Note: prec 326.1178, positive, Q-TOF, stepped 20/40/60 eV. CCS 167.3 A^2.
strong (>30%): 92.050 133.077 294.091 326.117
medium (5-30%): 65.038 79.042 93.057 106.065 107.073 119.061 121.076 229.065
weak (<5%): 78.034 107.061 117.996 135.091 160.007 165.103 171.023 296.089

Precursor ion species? [M+H]+
Molecule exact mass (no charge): 325.1096
Formula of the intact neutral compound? C14H19N3O4S
What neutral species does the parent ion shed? CH4O (methanol) to 294.091
Canonical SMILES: COCCN(Cc1ccccn1)S(=O)(=O)c1c(C)noc1C
